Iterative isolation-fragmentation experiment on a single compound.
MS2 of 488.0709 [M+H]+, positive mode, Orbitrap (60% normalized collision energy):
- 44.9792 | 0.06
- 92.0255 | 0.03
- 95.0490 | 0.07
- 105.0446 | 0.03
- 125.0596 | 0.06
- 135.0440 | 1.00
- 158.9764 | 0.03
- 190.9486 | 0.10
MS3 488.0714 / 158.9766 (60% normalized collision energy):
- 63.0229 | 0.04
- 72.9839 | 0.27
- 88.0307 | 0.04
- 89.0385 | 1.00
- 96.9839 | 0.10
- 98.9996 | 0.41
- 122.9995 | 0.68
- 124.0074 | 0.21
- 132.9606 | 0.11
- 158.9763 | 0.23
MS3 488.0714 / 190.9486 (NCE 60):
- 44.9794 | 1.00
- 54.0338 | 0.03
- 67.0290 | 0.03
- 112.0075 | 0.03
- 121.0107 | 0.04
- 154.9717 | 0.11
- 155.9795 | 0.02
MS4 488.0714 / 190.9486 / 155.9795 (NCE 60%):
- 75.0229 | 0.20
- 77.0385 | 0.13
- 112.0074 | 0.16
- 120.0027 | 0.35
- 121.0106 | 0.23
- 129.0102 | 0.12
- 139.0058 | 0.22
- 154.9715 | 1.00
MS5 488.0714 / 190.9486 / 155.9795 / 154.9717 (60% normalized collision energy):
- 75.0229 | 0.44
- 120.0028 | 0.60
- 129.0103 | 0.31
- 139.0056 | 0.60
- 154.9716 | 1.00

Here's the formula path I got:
C22H20Cl2N5O2S+, minus C15H15N5O2S gives C7H5Cl2+
C22H20Cl2N5O2S+, minus C15H15N5O2 gives C7H5Cl2S+, minus Cl gives C7H5ClS+, minus H gives C7H4ClS+
Formula	C22H19Cl2N5O2S
Smiles	COc1ccc(C(=O)NCCc2nnc3ccc(SCc4ccc(Cl)cc4Cl)nn23)cc1
